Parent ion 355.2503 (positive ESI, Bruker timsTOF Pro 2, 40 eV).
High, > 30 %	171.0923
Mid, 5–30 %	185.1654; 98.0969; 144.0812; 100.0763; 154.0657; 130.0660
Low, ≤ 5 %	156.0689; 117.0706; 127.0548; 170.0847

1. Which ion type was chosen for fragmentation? [M+H]+
2. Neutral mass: 354.2420
3. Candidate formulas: C21H30N4O (+3.0 ppm), C11H28F2N10O (+4.1 ppm), C17H36ClFN2O2 (-5.4 ppm); 22 CHNOPSFCl formulas within 10 ppm
4. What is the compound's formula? C21H30N4O
5. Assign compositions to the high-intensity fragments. 185.1654 C10H21N2O+; 171.0923 C11H11N2+; 154.0657 C11H8N+; 100.0763 C5H10NO+; 98.0969 C6H12N+
6. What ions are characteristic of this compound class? 100.0763 = methylene-morpholinium
7. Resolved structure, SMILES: Cc1cccc(-c2[nH]ncc2CN2CCCC(CN3CCOCC3)C2)c1
